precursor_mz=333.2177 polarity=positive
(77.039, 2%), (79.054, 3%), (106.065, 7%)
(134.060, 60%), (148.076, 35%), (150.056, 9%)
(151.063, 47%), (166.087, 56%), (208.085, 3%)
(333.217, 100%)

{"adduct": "[M+H]+", "formula": "C19H28N2O3", "fragments": "166.087 C9H12NO2+, 151.063 C8H9NO2+, 150.056 C8H8NO2+, 148.076 C9H10NO+, 134.060 C8H8NO+", "rdbe": "7", "smiles": "CN(C)c1ccc(C(=O)OCC(=O)NC2CCCC(C)C2C)cc1", "name": "[(2,3-dimethylcyclohexyl)carbamoyl]methyl 4-(dimethylamino)benzoate", "instrument": "Bruker timsTOF Pro 2", "collision_energy": "20/40/60 eV combined", "ccs": "200.5"}
